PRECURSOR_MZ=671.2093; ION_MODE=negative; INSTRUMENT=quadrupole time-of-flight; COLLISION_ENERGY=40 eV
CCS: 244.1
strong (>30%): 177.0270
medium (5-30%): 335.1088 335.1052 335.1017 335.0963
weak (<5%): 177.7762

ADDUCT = [2M-H]-
FORMULA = C17H15F3N2O2
FRAGMENTS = 335.1017 C17H14F3N2O2-
SMILES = O=C(Cc1ccc2c(c1)CCC2)Nc1cc(C(F)(F)F)c[nH]c1=O
NAME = 2-(2,3-dihydro-1H-inden-5-yl)-N-[2-oxo-5-(trifluoromethyl)-1,2-dihydropyridin-3-yl]acetamide
